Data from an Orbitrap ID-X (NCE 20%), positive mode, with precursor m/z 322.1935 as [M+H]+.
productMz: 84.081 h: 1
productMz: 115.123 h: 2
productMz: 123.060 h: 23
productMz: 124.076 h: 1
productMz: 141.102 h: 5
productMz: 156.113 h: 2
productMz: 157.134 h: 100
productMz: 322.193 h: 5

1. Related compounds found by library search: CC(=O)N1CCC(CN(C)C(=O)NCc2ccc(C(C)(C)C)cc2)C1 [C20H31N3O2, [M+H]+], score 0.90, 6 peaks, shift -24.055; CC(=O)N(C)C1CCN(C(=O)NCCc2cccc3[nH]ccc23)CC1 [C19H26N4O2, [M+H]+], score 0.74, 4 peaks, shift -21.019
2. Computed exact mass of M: 321.1853
3. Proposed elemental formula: C17H24FN3O2
4. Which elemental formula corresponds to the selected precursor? C17H25FN3O2+
5. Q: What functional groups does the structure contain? amide, urea, benzene ring, pyrrolidine, aryl fluoride
6. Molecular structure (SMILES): CC(=O)N1CCC(CN(C)C(=O)NCc2ccc(F)c(C)c2)C1
